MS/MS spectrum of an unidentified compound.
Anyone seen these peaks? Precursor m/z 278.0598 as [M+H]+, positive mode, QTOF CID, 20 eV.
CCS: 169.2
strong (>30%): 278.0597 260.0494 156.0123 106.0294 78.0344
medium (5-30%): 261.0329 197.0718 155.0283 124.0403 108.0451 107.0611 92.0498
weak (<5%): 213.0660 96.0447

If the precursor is [M+H]+, then M = 278.0598 - 1.0073 = 277.0525 Da.
Taking C12H11N3O3S from the 44 candidates at 10 ppm (+1.5 ppm error, RDBE 9).
Assigned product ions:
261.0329 C12H9N2O3S+, loss of ammonia (H3N)
260.0494 C12H10N3O2S+, loss of water (H2O)
197.0718 C12H9N2O+, loss of H3NO2S
156.0123 C6H6NO2S+, loss of C6H6N2O
155.0283 C6H7N2OS+, loss of C6H5NO2
108.0451 C6H6NO+, loss of C6H6N2O2S
106.0294 C6H4NO+, loss of C6H8N2O2S
92.0498 C6H6N+, loss of C6H6N2O3S
78.0344 C5H4N+, loss of C7H8N2O3S
Matched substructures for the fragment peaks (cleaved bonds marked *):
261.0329 *S(=O)(=O)c1ccc(NC(=O)c2ccccn2)cc1
197.0718 *c1ccc(NC(=O)c2ccccn2)cc1
156.0123 *c1ccc(S(N)(=O)=O)cc1
108.0451 *C(=O)c1ccccn1
The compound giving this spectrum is N-(4-sulfamoylphenyl)pyridine-2-carboxamide, C12H11N3O3S, SMILES c1cccc(C(=O)Nc2ccc(S(N)(=O)=O)cc2)n1.
